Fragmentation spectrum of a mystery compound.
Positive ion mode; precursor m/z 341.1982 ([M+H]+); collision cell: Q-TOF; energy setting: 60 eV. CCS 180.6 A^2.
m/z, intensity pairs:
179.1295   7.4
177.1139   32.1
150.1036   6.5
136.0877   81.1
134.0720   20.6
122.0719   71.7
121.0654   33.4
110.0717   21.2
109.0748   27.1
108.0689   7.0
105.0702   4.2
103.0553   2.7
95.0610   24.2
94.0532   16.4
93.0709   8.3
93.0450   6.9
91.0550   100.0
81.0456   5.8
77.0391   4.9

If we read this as [M+H]+, the neutral should be 341.1982 - 1.0073 = 340.1909 Da.
Elemental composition C19H24N4O2 (+2.9 ppm, RDBE 10), picked from 36 formulas within 10 ppm.
Can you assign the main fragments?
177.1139 C9H13N4+, loss of C10H12O2
136.0877 C7H10N3+, loss of C12H15NO2
134.0720 C7H8N3+, loss of C12H17NO2
122.0719 C6H8N3+, loss of C13H17NO2
121.0654 C8H9O+, loss of C11H16N4O
110.0717 C5H8N3+, loss of C14H17NO2
109.0748 C6H9N2+, loss of C13H16N2O2
95.0610 C5H7N2+, loss of C14H18N2O2
91.0550 C7H7+, loss of C12H18N4O2; benzyl/tropylium
Suggested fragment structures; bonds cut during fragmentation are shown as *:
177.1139 *N1CCN(c2ccnc(C)n2)CC1
121.0654 *Cc1ccccc1OC
110.0717 *N(*)c1ccnc(C)n1
95.0610 *c1ccnc(C)n1
The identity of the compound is c1cccc(OC)c1CCC(=O)N1CCN(c2ccnc(C)n2)CC1, formula C19H24N4O2.
